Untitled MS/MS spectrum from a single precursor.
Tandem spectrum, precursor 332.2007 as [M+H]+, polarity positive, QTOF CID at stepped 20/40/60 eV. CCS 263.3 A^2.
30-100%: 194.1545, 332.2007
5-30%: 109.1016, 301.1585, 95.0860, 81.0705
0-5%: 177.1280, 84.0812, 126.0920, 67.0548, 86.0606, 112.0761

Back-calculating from [M+H]+, 332.2007 - 1.0073 yields a neutral mass of 331.1934 Da.
Of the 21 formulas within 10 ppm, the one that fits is C15H29N3O3S (+1.4 ppm, RDBE 3).
So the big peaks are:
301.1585 C14H25N2O3S+, loss of methylamine (CH5N)
194.1545 C12H20NO+, loss of C3H10N2O2S
177.1280 C12H17O+, loss of C3H13N3O2S
109.1016 C8H13+, loss of C7H17N3O3S
95.0860 C7H11+, loss of C8H19N3O3S
84.0812 C5H10N+, loss of C10H20N2O3S
81.0705 C6H9+, loss of C9H21N3O3S
Candidate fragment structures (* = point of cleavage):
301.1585 *S(=O)(=O)CCNC(=O)N1CCCC2(CCCCC2)CC1
194.1545 *C(=O)N1CCCC2(CCCCC2)CC1
81.0705 *C1(*)CCCCC1
Everything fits CNS(=O)(=O)CCNC(=O)N1CCCC2(CCCCC2)CC1, a C15H29N3O3S molecule.
